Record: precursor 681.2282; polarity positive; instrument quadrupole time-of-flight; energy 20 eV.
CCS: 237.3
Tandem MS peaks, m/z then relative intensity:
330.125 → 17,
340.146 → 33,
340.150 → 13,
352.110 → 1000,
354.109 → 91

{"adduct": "[2M+Na]+", "neutral_mass": "329.1198", "formula": "C17H19N3O2S"}
